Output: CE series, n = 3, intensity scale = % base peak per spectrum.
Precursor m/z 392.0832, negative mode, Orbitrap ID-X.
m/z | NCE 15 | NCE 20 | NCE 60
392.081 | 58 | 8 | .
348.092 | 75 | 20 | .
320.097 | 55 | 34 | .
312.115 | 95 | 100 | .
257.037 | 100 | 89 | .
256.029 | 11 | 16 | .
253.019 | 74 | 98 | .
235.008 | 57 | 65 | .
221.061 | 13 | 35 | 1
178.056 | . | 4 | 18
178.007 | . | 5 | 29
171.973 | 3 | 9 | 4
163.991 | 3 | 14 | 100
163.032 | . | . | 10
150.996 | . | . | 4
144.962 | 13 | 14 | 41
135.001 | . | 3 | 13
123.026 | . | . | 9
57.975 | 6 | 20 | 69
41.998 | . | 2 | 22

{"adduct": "[M-H]-", "fragments": "348.092 C17H19ClN3OS-, 320.097 C16H19ClN3S-, 312.115 C17H18N3OS-, 41.998 CNO-", "formula": "C18H20ClN3O3S", "class": "Carboxylic acids and derivatives / Amino acids, peptides, and analogues", "smiles": "CC(C)CC(NC(=O)c1nc(SCc2ccccc2)ncc1Cl)C(=O)O"}
